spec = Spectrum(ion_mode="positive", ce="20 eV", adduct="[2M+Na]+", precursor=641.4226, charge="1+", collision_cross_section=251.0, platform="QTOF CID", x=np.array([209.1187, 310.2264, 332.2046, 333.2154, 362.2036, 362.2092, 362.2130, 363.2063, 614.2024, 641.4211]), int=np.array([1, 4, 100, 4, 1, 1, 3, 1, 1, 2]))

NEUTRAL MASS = 309.2165
FORMULA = C15H27N5O2
RDBE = 5
